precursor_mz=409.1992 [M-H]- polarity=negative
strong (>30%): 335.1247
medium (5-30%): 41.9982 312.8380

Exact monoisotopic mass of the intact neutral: 410.2066. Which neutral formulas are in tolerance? C21H26N6O3 (-0.4 ppm), C18H35O8P (-1.2 ppm), C13H30N8O5S (+1.2 ppm), C18H32F2N2O4S (+3.4 ppm); 49 CHNOPSFCl formulas within 5 ppm. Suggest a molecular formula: C21H26N6O3. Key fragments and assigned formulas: 335.1247 C17H15N6O2-, 41.9982 CNO-. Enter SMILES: CN(CCNc1ccc2ncc(-c3ccc(C(N)=O)cc3)n2n1)C(=O)OC(C)(C)C. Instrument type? Orbitrap ID-X. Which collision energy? NCE 20.
